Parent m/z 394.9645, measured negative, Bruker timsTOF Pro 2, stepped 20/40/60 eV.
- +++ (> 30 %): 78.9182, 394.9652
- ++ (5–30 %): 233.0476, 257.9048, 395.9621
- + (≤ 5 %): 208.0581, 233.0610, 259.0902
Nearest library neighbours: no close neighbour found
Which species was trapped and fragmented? [M-H]-
Exact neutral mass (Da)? 395.9714
Molecular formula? C14H13BrN4OS2
What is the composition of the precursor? C14H12BrN4OS2-
Structure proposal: O=C(Cc1csc(-c2cc(Br)cs2)n1)NCCn1ccnc1
